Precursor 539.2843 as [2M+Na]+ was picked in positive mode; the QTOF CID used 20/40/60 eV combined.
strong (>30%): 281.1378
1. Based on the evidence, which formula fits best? C14H18N4O
2. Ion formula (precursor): C28H36N8NaO2+
